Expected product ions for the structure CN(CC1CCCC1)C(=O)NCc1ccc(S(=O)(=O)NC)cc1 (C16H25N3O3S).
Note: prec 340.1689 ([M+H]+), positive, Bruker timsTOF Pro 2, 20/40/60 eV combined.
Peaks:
83.0859 38 C6H11+
114.1287 34 C7H16N+
120.0816 51 C8H10N+
140.1078 9 C8H14NO+
245.1653 12 C15H21N2O+
258.0909 3 C10H16N3O3S+
261.1601 13
340.1698 100 C16H26N3O3S+
CCS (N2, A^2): 187.9
